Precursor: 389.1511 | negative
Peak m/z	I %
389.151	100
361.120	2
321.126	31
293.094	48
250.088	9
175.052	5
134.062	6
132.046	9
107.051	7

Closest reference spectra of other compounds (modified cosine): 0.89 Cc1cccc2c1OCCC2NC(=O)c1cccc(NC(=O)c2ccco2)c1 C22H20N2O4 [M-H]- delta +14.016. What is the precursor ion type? [M-H]-. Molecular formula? C23H22N2O4. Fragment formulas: 321.126 C19H17N2O3-, 293.094 C17H13N2O3-, 250.088 C16H12NO2-, 175.052 C9H7N2O2-, 134.062 C8H8NO-, 132.046 C8H6NO-, 107.051 C7H7O-. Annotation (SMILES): c1(C(=O)Nc2cc(C(=O)NC3CCOc4c(C)cccc43)ccc2C)ccco1. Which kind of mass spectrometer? Bruker timsTOF Pro 2. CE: 20/40/60 eV combined. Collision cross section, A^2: 204.5.
